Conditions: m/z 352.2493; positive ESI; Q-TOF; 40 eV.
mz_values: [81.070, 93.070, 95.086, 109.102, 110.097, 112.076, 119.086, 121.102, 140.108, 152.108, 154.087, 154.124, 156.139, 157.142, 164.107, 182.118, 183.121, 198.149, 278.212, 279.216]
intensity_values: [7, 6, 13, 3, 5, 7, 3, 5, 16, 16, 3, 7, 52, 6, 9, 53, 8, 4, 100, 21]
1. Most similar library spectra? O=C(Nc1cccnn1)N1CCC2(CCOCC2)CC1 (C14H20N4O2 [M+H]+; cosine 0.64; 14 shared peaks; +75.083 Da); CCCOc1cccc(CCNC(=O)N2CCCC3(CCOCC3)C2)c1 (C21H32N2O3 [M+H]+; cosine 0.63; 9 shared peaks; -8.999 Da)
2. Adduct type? [M+H]+
3. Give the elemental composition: C20H33NO4
4. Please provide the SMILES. CCOC(=O)C1CCC(CC(=O)N2CCC3(CCOCC3)CC2)CC1
